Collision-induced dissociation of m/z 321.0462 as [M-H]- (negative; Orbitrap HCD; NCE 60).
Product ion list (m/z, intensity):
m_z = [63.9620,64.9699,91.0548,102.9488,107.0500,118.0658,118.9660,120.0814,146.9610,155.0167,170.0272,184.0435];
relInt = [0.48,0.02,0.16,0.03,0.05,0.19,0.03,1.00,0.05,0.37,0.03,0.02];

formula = C15H15ClN2O2S
smiles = c1cc(C(=NC)NS(=O)(=O)c2ccc(C)cc2)ccc1Cl
